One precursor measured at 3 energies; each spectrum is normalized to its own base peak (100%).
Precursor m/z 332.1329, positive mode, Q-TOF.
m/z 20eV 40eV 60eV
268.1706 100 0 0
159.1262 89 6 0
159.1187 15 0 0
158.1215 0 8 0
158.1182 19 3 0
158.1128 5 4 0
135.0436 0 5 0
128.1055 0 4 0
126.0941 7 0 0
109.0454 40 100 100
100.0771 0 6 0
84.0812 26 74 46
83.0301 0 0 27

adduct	[M+H]+
fragments	159.1262 C8H17NO2+; 158.1182 C8H16NO2+; 109.0454 C7H6F+; 84.0812 C5H10N+
formula	C15H22FNO4S
smiles	COCC1CN(S(=O)(=O)Cc2cccc(F)c2)CC(C)(C)O1
name	4-[(3-fluorophenyl)methanesulfonyl]-6-(methoxymethyl)-2,2-dimethylmorpholine
